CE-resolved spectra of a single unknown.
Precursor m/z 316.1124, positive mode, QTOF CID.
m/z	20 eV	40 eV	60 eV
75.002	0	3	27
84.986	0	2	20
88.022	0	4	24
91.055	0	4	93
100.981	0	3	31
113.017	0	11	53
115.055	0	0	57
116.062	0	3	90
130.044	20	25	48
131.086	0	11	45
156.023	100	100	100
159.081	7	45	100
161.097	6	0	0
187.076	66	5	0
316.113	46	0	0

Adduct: [M+H]+
Fragments: 187.076 C12H11O2+, 159.081 C11H11O+, 156.023 C5H6N3OS+, 131.086 C10H11+, 130.044 C4H8N3S+, 116.062 C9H8+, 115.055 C9H7+, 113.017 C4H5N2S+
Formula: C16H17N3O2S
Smiles: CCc1nnc(NC(=O)Cc2coc3c(C)c(C)ccc23)s1
